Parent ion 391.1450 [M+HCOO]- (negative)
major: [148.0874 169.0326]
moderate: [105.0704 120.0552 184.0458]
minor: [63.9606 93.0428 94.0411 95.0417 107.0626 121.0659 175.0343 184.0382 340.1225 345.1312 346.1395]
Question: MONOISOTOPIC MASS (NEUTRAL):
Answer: 346.1463
Question: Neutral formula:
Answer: C17H22N4O2S
Question: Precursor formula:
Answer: C18H23N4O4S-
Question: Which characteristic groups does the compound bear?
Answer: sulfonamide, benzene ring, piperidine
Question: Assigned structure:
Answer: c1(NC2CCN(S(=O)(=O)c3ccccc3CC)CC2)cccnn1
Question: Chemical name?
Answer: N-[1-(2-ethylbenzenesulfonyl)piperidin-4-yl]pyridazin-3-amine
Question: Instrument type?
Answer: Bruker timsTOF Pro 2
Question: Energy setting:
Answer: 40 eV
Question: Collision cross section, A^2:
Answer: 201.9
